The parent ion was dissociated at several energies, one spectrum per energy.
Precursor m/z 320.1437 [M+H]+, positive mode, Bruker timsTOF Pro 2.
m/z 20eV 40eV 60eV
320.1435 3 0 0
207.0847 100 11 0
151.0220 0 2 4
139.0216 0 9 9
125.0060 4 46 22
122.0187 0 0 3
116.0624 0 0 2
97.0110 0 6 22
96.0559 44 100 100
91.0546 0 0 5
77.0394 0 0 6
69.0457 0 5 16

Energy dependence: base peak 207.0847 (C12H15OS+) at low CE -> 96.0559 (C4H6N3+) at high CE.
1. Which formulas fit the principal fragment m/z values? 207.0847 C12H15OS+; 125.0060 C6H5OS+; 97.0110 C5H5S+; 96.0559 C4H6N3+
2. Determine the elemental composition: C16H21N3O2S
3. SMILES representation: Cn1ncc(CS(=O)(=O)c2ccc(C3CCCCC3)cc2)n1
